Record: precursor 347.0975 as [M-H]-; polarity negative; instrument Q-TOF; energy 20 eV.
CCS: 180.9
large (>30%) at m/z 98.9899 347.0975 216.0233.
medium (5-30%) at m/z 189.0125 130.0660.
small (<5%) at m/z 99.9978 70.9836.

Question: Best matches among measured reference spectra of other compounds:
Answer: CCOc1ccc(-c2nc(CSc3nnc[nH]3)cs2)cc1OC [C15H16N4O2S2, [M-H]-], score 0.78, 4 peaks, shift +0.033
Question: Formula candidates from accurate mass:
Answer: C19H16N4OS (+0.8 ppm), C19H21FOS2 (+8.6 ppm), C8H22ClFN8S2 (-9.7 ppm), C14H14ClFN8 (+9.7 ppm); 99 CHNOPSFCl formulas within 10 ppm
Question: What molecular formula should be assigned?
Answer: C19H16N4OS
Question: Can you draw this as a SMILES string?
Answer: C#Cc1cccc(N(C)C(=O)c2ccccc2CSc2nnc[nH]2)c1
